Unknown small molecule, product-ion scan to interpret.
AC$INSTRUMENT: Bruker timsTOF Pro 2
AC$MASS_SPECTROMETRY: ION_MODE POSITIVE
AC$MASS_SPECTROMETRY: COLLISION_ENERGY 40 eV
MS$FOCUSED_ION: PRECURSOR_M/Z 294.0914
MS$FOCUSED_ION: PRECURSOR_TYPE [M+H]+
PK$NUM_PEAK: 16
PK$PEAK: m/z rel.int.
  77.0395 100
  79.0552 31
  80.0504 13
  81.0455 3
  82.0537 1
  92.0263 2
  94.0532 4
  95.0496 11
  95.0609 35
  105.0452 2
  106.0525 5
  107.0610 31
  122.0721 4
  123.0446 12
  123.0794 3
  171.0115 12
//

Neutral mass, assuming [M+H]+: 294.0914 - 1.0073 = 293.0841 Da.
Elemental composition C13H15N3O3S (+2.4 ppm, RDBE 8), picked from 42 formulas within 10 ppm.
So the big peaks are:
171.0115 C7H7O3S+, loss of C6H9N3
107.0610 C6H7N2+, loss of C7H9NO3S
95.0609 C5H7N2+, loss of C8H9NO3S
95.0496 C6H7O+, loss of C7H9N3O2S
80.0504 C5H6N+, loss of C8H10N2O3S
79.0552 C6H7+, loss of C7H9N3O3S
77.0395 C6H5+, loss of C7H11N3O3S; phenyl
Rough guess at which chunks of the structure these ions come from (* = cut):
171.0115 *S(=O)(=O)c1ccccc1OC
107.0610 *CC(C*)c1cc[nH]n1
95.0496 *Oc1ccccc1*
79.0552 *c1ccccc1*
We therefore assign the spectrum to N1(S(=O)(=O)c2ccccc2OC)CC(c2cc[nH]n2)C1, a compound of formula C13H15N3O3S.
